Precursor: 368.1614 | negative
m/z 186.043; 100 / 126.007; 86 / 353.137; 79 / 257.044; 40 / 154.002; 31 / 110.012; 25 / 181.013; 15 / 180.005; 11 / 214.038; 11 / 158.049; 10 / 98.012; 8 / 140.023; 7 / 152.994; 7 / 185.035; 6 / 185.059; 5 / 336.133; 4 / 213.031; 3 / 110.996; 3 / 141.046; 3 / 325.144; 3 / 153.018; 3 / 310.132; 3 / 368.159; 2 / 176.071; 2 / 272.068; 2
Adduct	[M-H]-
Neutral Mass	369.1689
Candidate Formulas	C20H23N3O4 (-0.5 ppm), C15H23F4N3O3 (+3.0 ppm), C23H25ClFN (+7.4 ppm); 66 CHNOPSFCl formulas within 10 ppm
Formula	C20H23N3O4
Precursor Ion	C20H22N3O4-
Fragments	353.137 C19H19N3O4-; 257.044 C12H7N3O4-; 126.007 C4H2N2O3-
Smiles	COc1c(C(=O)N2CC3(CCCCC3)C2c2ccccc2)[nH]c(=O)[nH]c1=O
Instrument	Bruker timsTOF Pro 2
Collision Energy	40 eV
Ccs	193.3
